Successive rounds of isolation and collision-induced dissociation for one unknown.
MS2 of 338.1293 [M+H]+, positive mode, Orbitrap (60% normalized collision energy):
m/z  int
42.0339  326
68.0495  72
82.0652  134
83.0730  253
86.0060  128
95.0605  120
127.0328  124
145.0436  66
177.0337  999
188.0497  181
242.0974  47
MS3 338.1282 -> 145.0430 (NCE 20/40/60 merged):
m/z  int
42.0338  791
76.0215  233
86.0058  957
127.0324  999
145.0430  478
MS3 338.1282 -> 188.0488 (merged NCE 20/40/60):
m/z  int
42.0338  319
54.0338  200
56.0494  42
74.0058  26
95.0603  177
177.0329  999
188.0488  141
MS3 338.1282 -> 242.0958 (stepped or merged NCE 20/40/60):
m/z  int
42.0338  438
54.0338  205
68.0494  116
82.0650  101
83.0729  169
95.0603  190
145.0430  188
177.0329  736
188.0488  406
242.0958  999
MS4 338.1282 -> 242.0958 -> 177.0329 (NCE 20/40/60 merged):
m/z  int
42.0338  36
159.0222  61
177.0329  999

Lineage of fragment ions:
C14H20N5O3S+ -(C8H10N2O)-> C6H10N3O2S+
C14H20N5O3S+ -(C4H4N2O)-> C10H16N3O2S+
What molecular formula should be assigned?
C14H19N5O3S
Output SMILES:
Cc1nc(S(=O)(=O)N2CCCC(Oc3ncccn3)C2)cn1C
